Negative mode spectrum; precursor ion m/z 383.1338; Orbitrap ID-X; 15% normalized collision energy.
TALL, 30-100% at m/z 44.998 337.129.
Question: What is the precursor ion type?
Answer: [M+HCOO]-
Question: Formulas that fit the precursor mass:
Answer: C16H17F3N4O (+0.4 ppm), C15H28Cl2N2S (+1.7 ppm), C17H22O7 (-2.8 ppm), C15H22ClF3N2O (-5.0 ppm); 29 CHNOPSFCl formulas within 5 ppm
Question: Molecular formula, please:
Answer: C16H17F3N4O
Question: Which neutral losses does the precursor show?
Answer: CH2O2 (formic acid from the adduct) to 337.129
Question: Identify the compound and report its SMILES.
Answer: O=C(c1ncccc1C(F)(F)F)N1CCC(Cc2ncc[nH]2)CC1
